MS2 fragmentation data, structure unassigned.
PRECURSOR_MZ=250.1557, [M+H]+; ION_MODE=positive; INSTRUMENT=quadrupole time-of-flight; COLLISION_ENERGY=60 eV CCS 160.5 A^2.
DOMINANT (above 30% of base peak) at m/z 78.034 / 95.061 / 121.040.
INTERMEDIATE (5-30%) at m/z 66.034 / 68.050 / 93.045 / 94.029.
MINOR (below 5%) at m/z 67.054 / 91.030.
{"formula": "C13H19N3O2", "smiles": "CC1(CO)CCCC1NC(=O)Nc1cccnc1"}
